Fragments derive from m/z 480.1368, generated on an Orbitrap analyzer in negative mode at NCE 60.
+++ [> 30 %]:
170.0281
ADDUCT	[M+Cl]-
NEUTRAL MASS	445.1671
FORMULA	C22H27N3O5S
GROUPS	amide; sulfonamide; carbamate; benzene ring; piperidine
SMILES	CCOC(=O)Nc1ccc(NC(=O)C2CCN(S(=O)(=O)c3ccc(C)cc3)CC2)cc1
